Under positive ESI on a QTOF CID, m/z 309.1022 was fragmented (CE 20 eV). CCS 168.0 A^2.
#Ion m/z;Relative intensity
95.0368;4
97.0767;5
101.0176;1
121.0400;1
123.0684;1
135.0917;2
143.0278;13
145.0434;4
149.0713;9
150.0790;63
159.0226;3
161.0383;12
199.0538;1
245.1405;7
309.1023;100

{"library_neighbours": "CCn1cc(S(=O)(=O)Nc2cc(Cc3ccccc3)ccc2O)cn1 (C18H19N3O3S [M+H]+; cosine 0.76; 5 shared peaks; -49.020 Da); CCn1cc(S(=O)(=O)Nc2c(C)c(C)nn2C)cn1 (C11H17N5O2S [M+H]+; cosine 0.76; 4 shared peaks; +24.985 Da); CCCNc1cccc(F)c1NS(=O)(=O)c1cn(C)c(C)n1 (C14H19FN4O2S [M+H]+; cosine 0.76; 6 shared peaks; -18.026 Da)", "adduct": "[M+H]+", "formula": "C13H16N4O3S", "smiles": "Cc1nc(S(=O)(=O)N2CC(C)Oc3ncccc32)cn1C"}
